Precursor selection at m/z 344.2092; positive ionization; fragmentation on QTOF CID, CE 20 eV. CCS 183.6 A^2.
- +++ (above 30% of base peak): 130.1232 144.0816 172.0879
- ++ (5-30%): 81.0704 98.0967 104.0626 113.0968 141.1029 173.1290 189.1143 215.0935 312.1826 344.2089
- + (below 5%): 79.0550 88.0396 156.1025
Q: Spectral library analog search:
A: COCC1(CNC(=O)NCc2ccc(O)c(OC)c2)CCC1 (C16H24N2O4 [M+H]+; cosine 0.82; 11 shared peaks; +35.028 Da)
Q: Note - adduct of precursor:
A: [M+H]+
Q: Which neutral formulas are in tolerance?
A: C18H25N5O2 (+3.2 ppm), C13H31FN3O4P (-4.9 ppm), C15H29N5O2S (-6.6 ppm); 27 CHNOPSFCl formulas within 10 ppm
Q: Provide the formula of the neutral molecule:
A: C18H25N5O2
Q: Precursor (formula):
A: C18H26N5O2+
Q: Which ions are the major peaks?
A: 312.1826 C17H22N5O+; 172.0879 C10H10N3+; 130.1232 C7H16NO+
Q: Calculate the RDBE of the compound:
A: 9
Q: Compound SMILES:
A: COCC1(CNC(=O)NC(C)c2ccc(-n3ccnn3)cc2)CCC1
